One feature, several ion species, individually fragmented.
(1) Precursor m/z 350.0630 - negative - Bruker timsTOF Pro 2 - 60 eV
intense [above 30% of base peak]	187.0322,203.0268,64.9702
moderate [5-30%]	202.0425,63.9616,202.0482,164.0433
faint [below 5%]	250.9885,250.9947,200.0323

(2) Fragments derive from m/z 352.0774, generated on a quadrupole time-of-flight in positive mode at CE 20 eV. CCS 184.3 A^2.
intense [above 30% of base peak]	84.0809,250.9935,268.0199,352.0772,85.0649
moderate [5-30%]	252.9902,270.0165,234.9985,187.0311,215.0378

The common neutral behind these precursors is 351.0703 from 350.0630 as [M-H]-, 351.0701 from 352.0774 as [M+H]+.
State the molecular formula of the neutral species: C17H18ClNO3S. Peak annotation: from the [M+H]+ precursor, 268.0199 C12H11ClNO2S+, 250.9935 C12H8ClO2S+, 234.9985 C12H8ClOS+, 85.0649 C5H9O+, 84.0809 C5H10N+. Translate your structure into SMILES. O=S(=O)(NCC1CCCO1)c1ccc(-c2ccc(Cl)cc2)cc1.
